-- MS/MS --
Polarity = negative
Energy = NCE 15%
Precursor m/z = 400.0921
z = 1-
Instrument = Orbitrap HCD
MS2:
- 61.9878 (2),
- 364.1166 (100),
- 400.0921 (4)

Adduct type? [M+Cl]-
Top-ranked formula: C19H18F3NO3
Suggested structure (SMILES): C(=O)(Nc1ccc(OCC2CCCO2)cc1)c1cccc(C(F)(F)F)c1
